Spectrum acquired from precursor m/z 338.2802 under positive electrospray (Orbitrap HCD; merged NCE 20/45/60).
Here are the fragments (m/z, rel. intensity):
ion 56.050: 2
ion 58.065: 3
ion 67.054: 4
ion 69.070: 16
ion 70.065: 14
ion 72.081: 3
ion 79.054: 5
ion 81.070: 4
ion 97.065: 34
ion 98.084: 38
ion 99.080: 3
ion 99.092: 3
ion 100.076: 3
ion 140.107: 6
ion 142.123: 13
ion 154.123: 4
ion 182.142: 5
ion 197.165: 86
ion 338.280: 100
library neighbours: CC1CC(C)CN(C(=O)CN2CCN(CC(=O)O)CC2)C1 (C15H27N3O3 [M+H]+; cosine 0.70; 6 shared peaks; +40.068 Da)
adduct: [M+H]+
neutral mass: 337.2729
candidate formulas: C19H35N3O2 (0.0 ppm), C14H36ClN7 (+2.5 ppm), C16H36FN3O3 (-3.4 ppm), C12H32FN9O (+4.6 ppm); 5 CHNOPSFCl formulas within 5 ppm
formula: C19H35N3O2
precursor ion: C19H36N3O2+
fragments: 197.165 C11H21N2O+, 98.084 C5H10N2+, 97.065 C6H9O+
smiles: CC1CCCC(NC(=O)CN2CCN(CCC3CCOC3)CC2)C1
